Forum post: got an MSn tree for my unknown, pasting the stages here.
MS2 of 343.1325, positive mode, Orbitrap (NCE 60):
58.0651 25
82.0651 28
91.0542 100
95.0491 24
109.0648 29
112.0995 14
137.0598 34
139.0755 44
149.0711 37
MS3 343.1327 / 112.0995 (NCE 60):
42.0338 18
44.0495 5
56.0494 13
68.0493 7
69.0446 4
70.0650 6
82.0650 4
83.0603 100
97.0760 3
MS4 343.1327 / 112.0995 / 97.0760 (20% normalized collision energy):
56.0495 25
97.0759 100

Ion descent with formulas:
C15H23N2O5S+, minus C9H11O5S gives C6H12N2+, minus CH3 gives C5H9N2+
- Adduct: [M+H]+
- Which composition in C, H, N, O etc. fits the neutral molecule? C15H22N2O5S
- Propose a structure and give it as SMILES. COc1ccc(S(=O)(=O)N2CCCN(CC(=O)O)CC2)cc1C
